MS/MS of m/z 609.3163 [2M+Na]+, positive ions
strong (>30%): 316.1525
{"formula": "C16H23NO4", "fragments": "316.1525 C16H23NNaO4+", "instrument": "Bruker timsTOF Pro 2", "collision_energy": "60 eV", "ccs": "243.4"}
